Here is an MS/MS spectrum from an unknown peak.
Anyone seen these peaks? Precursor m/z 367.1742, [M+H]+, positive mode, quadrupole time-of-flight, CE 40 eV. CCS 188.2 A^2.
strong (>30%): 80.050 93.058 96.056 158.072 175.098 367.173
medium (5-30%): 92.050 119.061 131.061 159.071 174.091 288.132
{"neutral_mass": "366.1667", "formula": "C18H21F3N4O", "groups": "amide; pyridine; pyrazole; trifluoromethyl", "smiles": "C1(CC(=O)Nc2cnn(Cc3ccncc3)c2)CCC(C(F)(F)F)CC1"}
